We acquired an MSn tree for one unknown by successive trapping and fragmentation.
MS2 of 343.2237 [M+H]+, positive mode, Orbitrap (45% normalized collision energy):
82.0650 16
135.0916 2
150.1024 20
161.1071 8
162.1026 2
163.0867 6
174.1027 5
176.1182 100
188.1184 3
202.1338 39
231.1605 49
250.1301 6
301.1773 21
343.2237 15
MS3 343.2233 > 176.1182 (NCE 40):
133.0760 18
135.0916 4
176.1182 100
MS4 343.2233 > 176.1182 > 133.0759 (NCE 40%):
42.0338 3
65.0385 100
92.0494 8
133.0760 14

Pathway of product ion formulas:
C18H27N6O+ -(C8H13N3O)-> C10H14N3+ -(C2H5N)-> C8H9N2+
Question: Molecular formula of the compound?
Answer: C18H26N6O
Question: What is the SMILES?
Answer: Cc1nc2c(c(N3CCN(Cc4nc(C(C)C)no4)CC3)n1)CCC2
